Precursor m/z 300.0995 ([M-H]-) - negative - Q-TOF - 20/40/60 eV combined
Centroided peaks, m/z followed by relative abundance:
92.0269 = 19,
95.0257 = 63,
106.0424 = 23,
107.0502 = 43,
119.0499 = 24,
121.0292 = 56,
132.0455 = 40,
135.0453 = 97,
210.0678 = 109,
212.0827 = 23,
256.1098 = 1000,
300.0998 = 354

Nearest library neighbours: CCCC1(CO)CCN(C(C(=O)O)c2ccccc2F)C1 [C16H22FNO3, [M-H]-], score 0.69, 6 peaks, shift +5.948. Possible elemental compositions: C15H15N3O4 (+1.7 ppm), C12H19ClF3NO2 (+3.8 ppm), C11H19F3NO3P (+4.4 ppm), C14H18F2NO2P (+8.2 ppm); 39 CHNOPSFCl formulas within 10 ppm. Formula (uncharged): C15H15N3O4. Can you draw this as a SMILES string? O=C(O)c1cnc(N2CCOC(c3cccc(O)c3)C2)cn1.
